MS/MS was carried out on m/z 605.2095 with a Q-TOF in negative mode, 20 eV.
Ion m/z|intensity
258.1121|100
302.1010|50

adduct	[2M-H]-
formula	C14H16F3NO3
fragments	302.1010 C14H15F3NO3-
rdbe	6
